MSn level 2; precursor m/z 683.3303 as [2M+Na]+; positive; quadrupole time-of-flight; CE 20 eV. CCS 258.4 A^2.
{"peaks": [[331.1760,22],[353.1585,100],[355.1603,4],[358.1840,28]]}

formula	C17H22N4O3
fragments	353.1585 C17H22N4NaO3+
rdbe	9
